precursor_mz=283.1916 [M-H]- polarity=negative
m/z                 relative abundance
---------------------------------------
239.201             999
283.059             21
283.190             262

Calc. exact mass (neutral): 284.1988
Provide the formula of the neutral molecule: C16H28O4
Which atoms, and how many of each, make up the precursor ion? C16H27O4-
Can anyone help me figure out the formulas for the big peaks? 239.201 C15H27O2-
Compound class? Organoheterocyclic compounds > Oxepanes
Which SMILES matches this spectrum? CCCCCCC1OC23OC1CCC2CCC(O)C3O
MS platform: Orbitrap ID-X
Which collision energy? 20% (normalized)
